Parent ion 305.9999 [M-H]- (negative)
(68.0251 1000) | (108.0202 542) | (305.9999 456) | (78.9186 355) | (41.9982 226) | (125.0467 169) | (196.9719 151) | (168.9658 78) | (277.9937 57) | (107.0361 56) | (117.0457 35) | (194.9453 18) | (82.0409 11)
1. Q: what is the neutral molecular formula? C11H10BrN5O
2. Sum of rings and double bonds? 9
3. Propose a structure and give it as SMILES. O=C(Cn1cncn1)NN=Cc1cccc(Br)c1
4. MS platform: Orbitrap ID-X
5. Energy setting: 30% (normalized)
